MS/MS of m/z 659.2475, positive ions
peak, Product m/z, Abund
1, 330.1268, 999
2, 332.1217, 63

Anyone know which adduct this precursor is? [2M+H]+. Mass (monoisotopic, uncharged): 329.1198. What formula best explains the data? C17H19N3O2S. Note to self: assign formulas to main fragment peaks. 330.1268 C17H20N3O2S+. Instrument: Bruker timsTOF Pro 2. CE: 20 eV. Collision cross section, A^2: 252.1.
